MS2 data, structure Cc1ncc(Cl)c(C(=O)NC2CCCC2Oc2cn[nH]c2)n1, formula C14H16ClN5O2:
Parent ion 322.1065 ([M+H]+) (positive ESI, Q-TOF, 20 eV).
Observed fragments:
127.006	44	C5H4ClN2+
151.087	73	C8H11N2O+
155.001	36	C6H4ClN2O+
172.028	163	C6H7ClN3O+
210.080	999	C10H13ClN3+
220.064	113	C11H11ClN3+
238.075	415	C11H13ClN3O+
322.107	265	C14H17ClN5O2+
